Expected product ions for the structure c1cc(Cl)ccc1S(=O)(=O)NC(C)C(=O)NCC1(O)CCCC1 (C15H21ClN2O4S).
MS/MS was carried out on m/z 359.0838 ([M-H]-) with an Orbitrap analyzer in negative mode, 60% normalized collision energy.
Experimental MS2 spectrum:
215.9890|4, 189.9734|100, 174.9626|51, 141.0015|3, 126.9953|7, 126.0115|43, 114.0923|7, 111.0005|13, 63.9622|6
